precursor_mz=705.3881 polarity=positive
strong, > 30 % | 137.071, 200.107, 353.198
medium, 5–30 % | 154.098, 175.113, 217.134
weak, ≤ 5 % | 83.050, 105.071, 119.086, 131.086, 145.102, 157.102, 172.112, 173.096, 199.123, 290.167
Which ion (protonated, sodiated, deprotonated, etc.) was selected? [2M+H]+
What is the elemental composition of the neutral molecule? C20H24N4O2
Q: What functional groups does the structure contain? benzene ring, pyrazole
Identity: 3-[4-(4-methylphenyl)oxan-4-yl]-5-[5-(propan-2-yl)-1H-pyrazol-3-yl]-1,2,4-oxadiazole
Elucidated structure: Cc1ccc(C2(c3noc(-c4cc(C(C)C)[nH]n4)n3)CCOCC2)cc1
Which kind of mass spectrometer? Bruker timsTOF Pro 2
Energy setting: 20/40/60 eV combined
CCS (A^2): 259.6
